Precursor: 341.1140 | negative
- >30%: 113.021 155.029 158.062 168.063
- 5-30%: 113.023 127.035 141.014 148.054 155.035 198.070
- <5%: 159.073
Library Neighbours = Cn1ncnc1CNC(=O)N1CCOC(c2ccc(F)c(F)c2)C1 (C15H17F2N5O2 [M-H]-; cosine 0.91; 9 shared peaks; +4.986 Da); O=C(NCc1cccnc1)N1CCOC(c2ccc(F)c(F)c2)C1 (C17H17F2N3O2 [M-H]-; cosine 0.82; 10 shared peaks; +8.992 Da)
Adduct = [M-H]-
Formula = C16H20F2N2O2S
Fragments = 168.063 C9H8F2N-; 158.062 C10H8NO-; 155.029 C6H7N2OS-; 113.021 C6H3F2-
Smiles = O=C(NC1CCSCC1)N1CCOC(c2ccc(F)c(F)c2)C1
Name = 2-(3,4-difluorophenyl)-N-(thian-4-yl)morpholine-4-carboxamide
Instrument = Bruker timsTOF Pro 2
Collision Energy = 40 eV
Ccs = 180.2
